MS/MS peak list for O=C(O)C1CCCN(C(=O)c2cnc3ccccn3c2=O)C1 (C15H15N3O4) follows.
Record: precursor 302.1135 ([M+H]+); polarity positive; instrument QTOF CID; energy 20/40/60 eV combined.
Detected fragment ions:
Masse 78.0346, Int. 30 | Masse 105.0452, Int. 22 | Masse 173.0353, Int. 100 | Masse 302.1139, Int. 11
Collision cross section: 162.2
